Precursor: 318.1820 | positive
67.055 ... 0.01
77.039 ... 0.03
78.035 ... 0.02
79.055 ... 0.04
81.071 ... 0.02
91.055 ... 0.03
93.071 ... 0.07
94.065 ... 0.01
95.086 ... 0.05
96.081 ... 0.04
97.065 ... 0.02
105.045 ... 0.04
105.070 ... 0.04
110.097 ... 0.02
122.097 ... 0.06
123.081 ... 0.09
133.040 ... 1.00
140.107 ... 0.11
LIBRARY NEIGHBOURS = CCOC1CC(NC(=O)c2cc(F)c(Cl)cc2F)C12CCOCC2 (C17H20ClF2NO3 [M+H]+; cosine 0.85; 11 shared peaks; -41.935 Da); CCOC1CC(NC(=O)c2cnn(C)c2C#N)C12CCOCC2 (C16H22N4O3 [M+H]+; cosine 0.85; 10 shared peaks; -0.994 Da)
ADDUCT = [M+H]+
CANDIDATE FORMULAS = C17H23N3O3 (+2.5 ppm), C15H20FN7 (-5.4 ppm), C17H26ClF2N (+8.0 ppm), C14H27N3O3S (-8.2 ppm); 22 CHNOPSFCl formulas within 10 ppm
FORMULA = C17H23N3O3
SMILES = CCOC1CC(NC(=O)c2cc(C#N)[nH]c2C)C12CCOCC2
INSTRUMENT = Bruker timsTOF Pro 2
COLLISION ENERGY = 40 eV
CCS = 182.0
